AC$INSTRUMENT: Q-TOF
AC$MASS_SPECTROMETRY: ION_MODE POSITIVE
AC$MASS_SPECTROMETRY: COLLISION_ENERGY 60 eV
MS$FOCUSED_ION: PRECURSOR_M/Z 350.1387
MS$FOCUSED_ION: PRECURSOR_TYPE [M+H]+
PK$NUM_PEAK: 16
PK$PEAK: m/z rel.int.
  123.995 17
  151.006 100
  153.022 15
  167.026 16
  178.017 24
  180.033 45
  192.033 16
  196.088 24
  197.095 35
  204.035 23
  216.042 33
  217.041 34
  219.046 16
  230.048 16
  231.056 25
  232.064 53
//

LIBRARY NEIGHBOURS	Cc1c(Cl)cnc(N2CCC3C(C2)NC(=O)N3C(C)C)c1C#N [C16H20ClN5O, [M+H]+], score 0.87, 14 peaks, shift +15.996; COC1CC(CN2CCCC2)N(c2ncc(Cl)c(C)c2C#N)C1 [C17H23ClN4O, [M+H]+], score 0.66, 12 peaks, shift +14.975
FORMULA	C16H20ClN5O2
FRAGMENTS	232.064 C12H11ClN3+; 230.048 C12H9ClN3+; 196.088 C12H10N3+; 192.033 C9H7ClN3+; 180.033 C8H7ClN3+; 178.017 C8H5ClN3+; 151.006 C7H4ClN2+; 123.995 C6H3ClN+
GROUPS	methoxy; nitrile; urea; pyridine; piperidine; aryl chloride
SMILES	COCCN1C(=O)NC2CN(c3ncc(Cl)c(C)c3C#N)CCC21
